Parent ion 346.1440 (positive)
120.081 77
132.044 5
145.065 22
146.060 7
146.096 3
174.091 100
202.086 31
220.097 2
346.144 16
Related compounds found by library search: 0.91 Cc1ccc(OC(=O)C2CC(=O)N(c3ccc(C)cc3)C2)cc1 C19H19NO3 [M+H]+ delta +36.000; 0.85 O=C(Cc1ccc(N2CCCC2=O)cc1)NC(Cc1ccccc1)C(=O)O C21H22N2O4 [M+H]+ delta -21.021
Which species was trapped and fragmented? [M+H]+
Neutral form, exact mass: 345.1365
Which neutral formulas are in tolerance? C22H19NO3 (+0.7 ppm), C20H21F2NS (+1.3 ppm), C17H19F4NO2 (+4.4 ppm); 32 CHNOPSFCl formulas within 5 ppm
Proposed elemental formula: C22H19NO3
Give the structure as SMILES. Cc1ccc(N2CC(C(=O)Oc3cccc4ccccc34)CC2=O)cc1
Instrument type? Orbitrap ID-X
Collision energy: 30% (normalized)
